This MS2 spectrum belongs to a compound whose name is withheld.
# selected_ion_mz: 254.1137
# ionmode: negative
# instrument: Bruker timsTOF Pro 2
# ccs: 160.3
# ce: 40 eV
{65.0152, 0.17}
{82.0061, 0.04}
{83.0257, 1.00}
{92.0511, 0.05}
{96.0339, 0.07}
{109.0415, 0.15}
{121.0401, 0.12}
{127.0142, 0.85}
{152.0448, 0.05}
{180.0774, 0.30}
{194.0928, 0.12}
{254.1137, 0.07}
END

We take [M-H]-, so the intact neutral weighs 254.1137 + 1.0073 = 255.1210 Da.
Candidates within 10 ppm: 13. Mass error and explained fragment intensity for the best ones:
C6H18ClN7O2 -0.3 ppm, 60%
C9H19F2N3OS -2.8 ppm, 85%
C11H17N3O4 -3.6 ppm, 98%
C10H20F2NO2P +3.9 ppm, 56%
C8H18FN3O5 -8.1 ppm, 63%
Fragment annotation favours C11H17N3O4, with a -3.6 ppm error and RDBE of 5.
Observed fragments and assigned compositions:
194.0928 C9H12N3O2-, loss of C2H4O2
180.0774 C8H10N3O2-, loss of C3H6O2
152.0448 C6H6N3O2-, loss of C5H10O2
92.0511 C6H6N-, loss of C5H10N2O4
83.0257 C3H3N2O-, loss of C8H13NO3
65.0152 C3HN2-, loss of C8H15NO4
Result: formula C11H17N3O4, SMILES CC1(C)CN(C(=O)c2cc(=O)[nH][nH]2)CC(CO)O1
